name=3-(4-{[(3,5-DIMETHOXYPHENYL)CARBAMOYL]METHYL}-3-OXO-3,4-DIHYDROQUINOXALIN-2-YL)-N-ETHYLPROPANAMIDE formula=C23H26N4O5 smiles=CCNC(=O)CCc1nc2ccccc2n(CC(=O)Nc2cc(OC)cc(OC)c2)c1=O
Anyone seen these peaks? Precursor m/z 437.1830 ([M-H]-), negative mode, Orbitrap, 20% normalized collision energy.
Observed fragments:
258.1236	100 C14H16N3O2-
437.1821	28 C23H25N4O5-
187.0867	26
210.0761	6
185.0714	2 C11H9N2O-
